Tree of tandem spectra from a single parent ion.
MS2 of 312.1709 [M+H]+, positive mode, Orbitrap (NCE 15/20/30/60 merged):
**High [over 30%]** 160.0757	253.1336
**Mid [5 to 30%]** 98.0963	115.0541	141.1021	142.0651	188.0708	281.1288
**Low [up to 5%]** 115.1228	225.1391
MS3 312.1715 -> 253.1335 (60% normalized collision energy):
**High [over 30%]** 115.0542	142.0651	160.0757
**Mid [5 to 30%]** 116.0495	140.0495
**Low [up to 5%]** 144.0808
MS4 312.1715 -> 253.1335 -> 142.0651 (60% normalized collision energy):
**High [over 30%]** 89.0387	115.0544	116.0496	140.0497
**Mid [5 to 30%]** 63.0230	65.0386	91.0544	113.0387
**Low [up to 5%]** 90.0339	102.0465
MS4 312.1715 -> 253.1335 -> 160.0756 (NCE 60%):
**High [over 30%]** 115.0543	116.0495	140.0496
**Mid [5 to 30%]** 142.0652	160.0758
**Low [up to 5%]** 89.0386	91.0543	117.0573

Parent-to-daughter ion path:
C18H22N3O2+ -(C2H5NO)-> C16H17N2O+ -(C6H9NO)-> C10H8N+
- Which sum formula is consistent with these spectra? C18H21N3O2
- Suggested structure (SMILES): CNC(=O)C1(NC(=O)c2cc(C)c3ccccc3n2)CCCC1
